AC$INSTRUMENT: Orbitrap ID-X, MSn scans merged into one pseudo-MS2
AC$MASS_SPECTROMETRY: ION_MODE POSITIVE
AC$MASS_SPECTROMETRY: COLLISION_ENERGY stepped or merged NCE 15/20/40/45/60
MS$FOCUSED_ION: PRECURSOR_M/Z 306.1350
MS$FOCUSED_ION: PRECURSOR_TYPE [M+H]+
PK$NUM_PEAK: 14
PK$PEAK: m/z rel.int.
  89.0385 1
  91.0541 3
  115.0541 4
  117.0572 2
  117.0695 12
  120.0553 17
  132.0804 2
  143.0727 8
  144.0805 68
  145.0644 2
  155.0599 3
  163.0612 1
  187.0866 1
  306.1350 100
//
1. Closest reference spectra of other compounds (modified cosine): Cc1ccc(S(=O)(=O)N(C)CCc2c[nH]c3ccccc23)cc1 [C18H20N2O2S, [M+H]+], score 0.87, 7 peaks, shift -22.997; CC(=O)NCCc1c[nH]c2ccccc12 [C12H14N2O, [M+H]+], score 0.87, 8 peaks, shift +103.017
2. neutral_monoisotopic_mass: 305.1277
3. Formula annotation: C17H15N5O
4. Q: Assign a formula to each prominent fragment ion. 144.0805 C10H10N+; 143.0727 C10H9N+; 120.0553 C6H6N3+; 115.0541 C9H7+
5. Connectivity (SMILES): O=C(NCCc1c[nH]c2ccccc12)c1ccc2nccn2n1
